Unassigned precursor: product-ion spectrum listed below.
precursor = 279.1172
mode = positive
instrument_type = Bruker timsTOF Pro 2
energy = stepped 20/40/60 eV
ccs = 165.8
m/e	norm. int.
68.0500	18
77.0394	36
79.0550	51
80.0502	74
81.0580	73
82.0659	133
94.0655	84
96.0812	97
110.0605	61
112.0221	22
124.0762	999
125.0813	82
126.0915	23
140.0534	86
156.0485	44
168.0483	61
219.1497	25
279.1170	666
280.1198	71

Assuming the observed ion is [M+H]+, M is 279.1172 - 1.0073 = 278.1099 Da.
There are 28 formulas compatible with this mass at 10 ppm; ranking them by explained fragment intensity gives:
C14H18N2O2S +3.7 ppm, 91%
C11H19FN2O3S -0.4 ppm, 90%
C7H15FN8OS +9.2 ppm, 90%
C11H22N2O2S2 -8.4 ppm, 87%
Of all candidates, C14H18N2O2S explains the product ions best (+3.7 ppm, RDBE 7).
Candidate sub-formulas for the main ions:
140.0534 C7H10NS+, loss of C7H9NO2
124.0762 C7H10NO+, loss of C7H9NOS
96.0812 C6H10N+, loss of C8H9NO2S
94.0655 C6H8N+, loss of C8H11NO2S
82.0659 C5H8N+, loss of C9H11NO2S
Substructure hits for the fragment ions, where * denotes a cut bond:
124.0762 *Cc1ncc(C(C)C)o1
Compound: 3-{[5-(propan-2-yl)-1,3-oxazol-2-yl]methyl}-2,3,4,5,6,7-hexahydro-1,3-benzothiazol-2-one. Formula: C14H18N2O2S. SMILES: CC(C)c1cnc(Cn2c3c(sc2=O)CCCC3)o1.
